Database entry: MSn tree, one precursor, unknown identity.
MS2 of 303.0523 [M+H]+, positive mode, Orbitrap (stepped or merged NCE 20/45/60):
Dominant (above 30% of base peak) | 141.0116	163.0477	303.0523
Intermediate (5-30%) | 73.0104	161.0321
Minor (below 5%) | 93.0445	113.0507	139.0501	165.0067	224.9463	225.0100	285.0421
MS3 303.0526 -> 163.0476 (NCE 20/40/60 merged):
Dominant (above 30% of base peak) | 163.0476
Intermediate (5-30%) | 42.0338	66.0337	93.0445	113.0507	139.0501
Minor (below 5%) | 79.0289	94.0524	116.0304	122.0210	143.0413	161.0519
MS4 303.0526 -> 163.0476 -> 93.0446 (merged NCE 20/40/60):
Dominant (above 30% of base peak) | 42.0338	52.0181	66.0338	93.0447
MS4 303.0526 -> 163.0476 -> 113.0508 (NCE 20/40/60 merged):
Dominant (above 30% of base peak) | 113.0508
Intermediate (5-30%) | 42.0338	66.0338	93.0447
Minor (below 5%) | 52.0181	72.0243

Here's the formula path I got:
C11H10F3N4OS+ -(C5H4N2OS)-> C6H6F3N2+ -(CHF3)-> C5H5N2+
C11H10F3N4OS+ -(C5H4N2OS)-> C6H6F3N2+ -(CF2)-> C5H6FN2+
1. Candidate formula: C11H9F3N4OS
2. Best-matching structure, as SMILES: Cc1nc(C(=O)Nc2ncc(C)s2)cc(C(F)(F)F)n1
